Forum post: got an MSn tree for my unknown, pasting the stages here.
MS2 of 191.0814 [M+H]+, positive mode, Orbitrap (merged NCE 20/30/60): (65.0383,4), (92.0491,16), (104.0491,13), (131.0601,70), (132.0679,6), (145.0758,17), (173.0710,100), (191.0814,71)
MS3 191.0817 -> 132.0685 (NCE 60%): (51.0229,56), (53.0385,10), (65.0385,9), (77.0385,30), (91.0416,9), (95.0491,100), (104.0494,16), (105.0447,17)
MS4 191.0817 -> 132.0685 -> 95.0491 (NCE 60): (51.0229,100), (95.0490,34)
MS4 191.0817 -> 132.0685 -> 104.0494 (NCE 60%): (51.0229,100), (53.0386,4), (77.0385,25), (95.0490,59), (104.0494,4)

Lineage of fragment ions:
C10H11N2O2+ -(C2H3O2)-> C8H8N2+ -(CH2N)-> C7H6N+
Q: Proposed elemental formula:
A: C10H10N2O2
Q: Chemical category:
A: Benzimidazoles
Q: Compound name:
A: Procodazole
Q: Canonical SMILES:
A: O=C(O)CCc1nc2ccccc2[nH]1
